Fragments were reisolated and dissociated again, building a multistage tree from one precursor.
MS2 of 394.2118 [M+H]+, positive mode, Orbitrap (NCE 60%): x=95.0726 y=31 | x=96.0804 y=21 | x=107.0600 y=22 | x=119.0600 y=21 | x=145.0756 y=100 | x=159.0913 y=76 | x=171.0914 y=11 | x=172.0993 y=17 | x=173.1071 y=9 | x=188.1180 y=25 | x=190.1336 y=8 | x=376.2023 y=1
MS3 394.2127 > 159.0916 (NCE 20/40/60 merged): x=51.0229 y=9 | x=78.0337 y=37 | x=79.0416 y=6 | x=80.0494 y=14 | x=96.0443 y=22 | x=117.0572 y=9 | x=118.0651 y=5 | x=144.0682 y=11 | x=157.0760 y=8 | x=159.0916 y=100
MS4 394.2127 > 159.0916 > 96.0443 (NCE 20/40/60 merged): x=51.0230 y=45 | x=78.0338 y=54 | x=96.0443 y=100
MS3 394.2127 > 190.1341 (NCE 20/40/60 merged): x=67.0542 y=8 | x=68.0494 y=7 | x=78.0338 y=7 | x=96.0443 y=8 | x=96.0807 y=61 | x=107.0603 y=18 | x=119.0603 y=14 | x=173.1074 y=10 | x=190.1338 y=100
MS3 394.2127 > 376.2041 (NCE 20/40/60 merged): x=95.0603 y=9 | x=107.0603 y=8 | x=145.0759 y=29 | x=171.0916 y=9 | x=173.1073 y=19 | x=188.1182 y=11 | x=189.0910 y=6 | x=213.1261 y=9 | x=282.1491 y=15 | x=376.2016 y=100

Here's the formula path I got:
C23H28N3O3+ -(C13H17NO3)-> C10H11N2+
C23H28N3O3+ -(C12H12O3)-> C11H16N3+
C23H28N3O3+ -(H2O)-> C23H26N3O2+
Assigned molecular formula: C23H27N3O3
Canonical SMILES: CC1(C)Cc2cccc(OCC(=O)N3CCC4CN(c5ccccn5)CC43)c2O1
